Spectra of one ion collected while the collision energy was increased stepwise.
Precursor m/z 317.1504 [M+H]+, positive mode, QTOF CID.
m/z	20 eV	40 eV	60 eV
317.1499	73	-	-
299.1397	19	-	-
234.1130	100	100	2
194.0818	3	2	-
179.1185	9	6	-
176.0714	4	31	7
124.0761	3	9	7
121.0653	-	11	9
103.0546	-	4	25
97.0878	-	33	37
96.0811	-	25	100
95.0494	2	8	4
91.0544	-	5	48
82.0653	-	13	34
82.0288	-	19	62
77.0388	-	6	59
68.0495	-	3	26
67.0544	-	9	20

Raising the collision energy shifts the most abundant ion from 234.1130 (C13H16NO3+) to 96.0811 (C6H10N+).
FRAGMENTS	299.1397 C17H19N2O3+, 234.1130 C13H16NO3+, 176.0714 C10H10NO2+, 121.0653 C8H9O+, 103.0546 C8H7+, 96.0811 C6H10N+, 91.0544 C7H7+, 82.0653 C5H8N+
FORMULA	C17H20N2O4
SMILES	c1(C(=O)O)cccc(OCCN2CCCC2c2cc(C)no2)c1
NAME	3-{2-[2-(3-methyl-1,2-oxazol-5-yl)pyrrolidin-1-yl]ethoxy}benzoic acid
